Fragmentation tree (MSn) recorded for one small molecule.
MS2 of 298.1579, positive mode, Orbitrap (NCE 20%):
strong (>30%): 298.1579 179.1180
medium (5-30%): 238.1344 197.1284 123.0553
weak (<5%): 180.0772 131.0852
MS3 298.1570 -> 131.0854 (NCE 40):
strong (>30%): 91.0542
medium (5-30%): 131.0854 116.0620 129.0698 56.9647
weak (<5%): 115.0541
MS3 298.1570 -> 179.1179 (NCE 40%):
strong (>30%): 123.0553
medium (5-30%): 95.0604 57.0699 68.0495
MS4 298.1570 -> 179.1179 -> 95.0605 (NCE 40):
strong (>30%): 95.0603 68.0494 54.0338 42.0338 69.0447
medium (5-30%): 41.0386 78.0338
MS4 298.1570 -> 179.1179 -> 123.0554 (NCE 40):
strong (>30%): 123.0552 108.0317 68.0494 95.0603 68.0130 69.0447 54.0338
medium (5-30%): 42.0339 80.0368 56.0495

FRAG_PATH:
C14H24N3O2S+ -(C4H9NOS)-> C10H15N2O+ -(C5H8O)-> C5H7N2+
C14H24N3O2S+ -(C4H9NOS)-> C10H15N2O+ -(C4H8)-> C6H7N2O+
What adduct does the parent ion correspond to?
[M+H]+
What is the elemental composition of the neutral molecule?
C14H23N3O2S
Inferred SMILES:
CCc1c(C(=O)N2CC[S+]([O-])CC2)cnn1CC(C)C
